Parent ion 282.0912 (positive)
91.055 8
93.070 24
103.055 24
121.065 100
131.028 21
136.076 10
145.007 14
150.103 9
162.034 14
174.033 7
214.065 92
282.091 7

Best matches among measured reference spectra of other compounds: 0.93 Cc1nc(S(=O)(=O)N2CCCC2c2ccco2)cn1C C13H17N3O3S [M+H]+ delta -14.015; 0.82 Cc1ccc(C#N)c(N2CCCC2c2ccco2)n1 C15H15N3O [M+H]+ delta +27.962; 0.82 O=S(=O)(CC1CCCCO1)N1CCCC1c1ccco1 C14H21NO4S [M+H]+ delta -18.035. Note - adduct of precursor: [M+H]+. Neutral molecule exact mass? 281.0834. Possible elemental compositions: C12H15N3O3S (+1.8 ppm), C17H12FNO2 (-4.6 ppm), C14H16ClNO3 (+7.3 ppm); 32 CHNOPSFCl formulas within 10 ppm. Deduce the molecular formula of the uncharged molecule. C12H15N3O3S. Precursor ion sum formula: C12H16N3O3S+. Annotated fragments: 214.065 C8H12N3O2S+, 121.065 C8H9O+, 93.070 C7H9+. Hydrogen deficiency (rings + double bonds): 7. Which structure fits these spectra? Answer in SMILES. C1CCN(S(=O)(=O)c2cn(C)cn2)C1c1ccco1. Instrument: Bruker timsTOF Pro 2. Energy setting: 20 eV. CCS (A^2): 157.6.
